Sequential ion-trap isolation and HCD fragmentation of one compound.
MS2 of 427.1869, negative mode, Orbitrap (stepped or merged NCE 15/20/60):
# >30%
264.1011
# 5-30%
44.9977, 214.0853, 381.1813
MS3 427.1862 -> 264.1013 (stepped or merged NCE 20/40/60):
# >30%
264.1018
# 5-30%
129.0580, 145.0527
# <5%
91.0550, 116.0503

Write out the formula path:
C23H27N2O6- -(C6H13NO4)-> C17H14NO2-
Question: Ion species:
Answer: [M+HCOO]-
Question: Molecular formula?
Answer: C22H26N2O4
Question: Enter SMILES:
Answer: COC(=O)CCCNC(=O)C(Cc1ccccc1)NC(=O)c1ccc(C)cc1
